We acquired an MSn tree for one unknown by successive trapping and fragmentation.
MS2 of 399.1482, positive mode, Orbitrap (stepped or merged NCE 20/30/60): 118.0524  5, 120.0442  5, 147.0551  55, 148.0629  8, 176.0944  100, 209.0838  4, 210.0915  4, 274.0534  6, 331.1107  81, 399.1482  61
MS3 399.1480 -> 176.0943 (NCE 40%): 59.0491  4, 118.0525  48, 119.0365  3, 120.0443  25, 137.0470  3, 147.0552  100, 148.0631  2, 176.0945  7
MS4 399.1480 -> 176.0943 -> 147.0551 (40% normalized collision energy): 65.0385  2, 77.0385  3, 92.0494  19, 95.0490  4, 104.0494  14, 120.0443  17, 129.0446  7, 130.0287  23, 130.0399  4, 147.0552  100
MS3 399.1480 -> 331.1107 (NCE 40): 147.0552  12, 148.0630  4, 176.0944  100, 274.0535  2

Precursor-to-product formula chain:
C20H23N4O3S+ -(C10H11N2O2S)-> C10H12N2O+ -(C2H5)-> C8H7N2O+
C20H23N4O3S+ -(C3H4N2)-> C17H19N2O3S+
{"adduct": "[M+H]+", "formula": "C20H22N4O3S", "name": "N-[3-(1H-imidazol-1-yl)propyl]-2-{[(4-methylphenyl)sulfonyl]amino}benzamide", "smiles": "Cc1ccc(S(=O)(=O)Nc2ccccc2C(=O)NCCCn2ccnc2)cc1"}
